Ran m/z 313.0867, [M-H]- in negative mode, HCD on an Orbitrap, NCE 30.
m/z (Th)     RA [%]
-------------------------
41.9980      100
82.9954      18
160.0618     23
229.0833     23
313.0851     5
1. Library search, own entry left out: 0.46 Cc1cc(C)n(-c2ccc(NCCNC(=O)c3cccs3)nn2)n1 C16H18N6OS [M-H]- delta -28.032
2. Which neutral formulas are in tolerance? C9H14F4N6S (+0.9 ppm), C13H16ClFN4O2 (-1.9 ppm), C14H14N6OS (-3.2 ppm); 32 CHNOPSFCl formulas within 5 ppm
3. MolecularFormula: C14H14N6OS
4. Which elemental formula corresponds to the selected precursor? C14H13N6OS-
5. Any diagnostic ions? 41.9980 = cyanate
6. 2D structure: O=C(NCCNc1ccc(-n2cccn2)nn1)c1cccs1
